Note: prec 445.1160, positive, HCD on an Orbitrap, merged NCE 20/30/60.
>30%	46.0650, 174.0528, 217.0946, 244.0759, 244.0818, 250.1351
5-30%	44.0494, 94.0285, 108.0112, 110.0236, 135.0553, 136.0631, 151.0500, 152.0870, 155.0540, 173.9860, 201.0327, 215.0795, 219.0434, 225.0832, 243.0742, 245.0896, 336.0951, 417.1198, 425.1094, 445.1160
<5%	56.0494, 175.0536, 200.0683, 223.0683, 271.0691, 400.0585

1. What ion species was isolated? [M+H]+
2. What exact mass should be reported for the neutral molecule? 444.1079
3. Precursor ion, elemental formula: C18H20F3N4O4S+
4. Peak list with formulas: 243.0742 C11H10F3N2O+; 217.0946 C10H12F3N2+; 174.0528 C8H7F3N+; 94.0285 C5H4NO+; 46.0650 C2H8N+
5. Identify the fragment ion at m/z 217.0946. C10H12F3N2+
6. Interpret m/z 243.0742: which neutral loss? C7H10N2O3S
7. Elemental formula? C18H19F3N4O4S
8. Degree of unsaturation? 10
9. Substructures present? amide; lactam; sulfonamide; benzene ring; piperazine; trifluoromethyl
10. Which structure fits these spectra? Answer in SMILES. CN(C)S(=O)(=O)c1c[nH]c(C(=O)N2CCNC(=O)C2c2ccc(C(F)(F)F)cc2)c1
